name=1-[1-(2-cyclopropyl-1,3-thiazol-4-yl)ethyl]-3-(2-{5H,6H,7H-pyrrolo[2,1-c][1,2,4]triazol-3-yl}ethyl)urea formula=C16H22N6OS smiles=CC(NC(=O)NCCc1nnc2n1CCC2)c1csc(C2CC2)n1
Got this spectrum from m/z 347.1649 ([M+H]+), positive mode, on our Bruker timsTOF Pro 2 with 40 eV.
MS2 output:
123.0796 (4), 124.0873 (6, C6H10N3+), 136.0873 (14, C7H10N3+), 152.0537 (15, C8H10NS+), 153.1140 (8, C7H13N4+), 179.0936 (100, C8H11N4O+)
